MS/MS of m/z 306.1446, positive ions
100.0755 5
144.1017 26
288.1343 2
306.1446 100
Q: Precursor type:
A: [M+H]+
Q: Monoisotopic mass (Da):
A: 305.1376
Q: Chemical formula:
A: C15H19N3O4
Q: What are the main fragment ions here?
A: 144.1017 C7H14NO2+; 100.0755 C5H10NO+
Q: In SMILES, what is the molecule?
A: OC(COc1ccc(-c2nnco2)cc1)CN1CCOCC1
Q: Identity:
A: 1-(4-(1,3,4-oxadiazol-2-yl)phenoxy)-3-morpholinopropan-2-ol
Q: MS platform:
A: Orbitrap ID-X
Q: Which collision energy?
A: NCE 20%
